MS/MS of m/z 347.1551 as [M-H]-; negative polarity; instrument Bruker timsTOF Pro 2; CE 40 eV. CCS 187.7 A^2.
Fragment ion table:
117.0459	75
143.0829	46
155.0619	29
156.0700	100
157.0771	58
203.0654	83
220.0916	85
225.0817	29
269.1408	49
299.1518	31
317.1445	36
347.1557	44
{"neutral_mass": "348.1620", "precursor_ion": "C17H23N4O2S-", "formula": "C17H24N4O2S", "rdbe": "8", "smiles": "CSCCC(NC(=O)C1COCCN1C)c1nc2ccccc2[nH]1"}
